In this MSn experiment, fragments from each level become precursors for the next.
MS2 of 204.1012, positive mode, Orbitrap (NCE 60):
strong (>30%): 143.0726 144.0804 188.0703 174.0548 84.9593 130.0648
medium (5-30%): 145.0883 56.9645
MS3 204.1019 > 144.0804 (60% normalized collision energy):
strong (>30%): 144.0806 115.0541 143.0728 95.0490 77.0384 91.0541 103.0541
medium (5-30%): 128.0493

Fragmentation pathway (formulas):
C12H14NO2+ -(C2H4O2)-> C10H10N+
- Which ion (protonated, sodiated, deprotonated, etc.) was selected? [M+H]+
- Molecular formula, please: C12H13NO2
- Substance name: 2-(7-ethyl-1H-indol-3-yl)acetic acid
- Compound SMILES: C(C(=O)O)c1c[nH]c2c(CC)cccc12
